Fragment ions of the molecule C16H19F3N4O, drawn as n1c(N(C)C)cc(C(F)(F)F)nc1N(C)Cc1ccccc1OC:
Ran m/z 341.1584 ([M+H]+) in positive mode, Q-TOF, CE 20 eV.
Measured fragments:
91.0543,0.05 "C7H7+"
121.0652,1.00 "C8H9O+"
233.1016,0.12 "C9H12F3N4+"
341.1587,0.45 "C16H20F3N4O+"
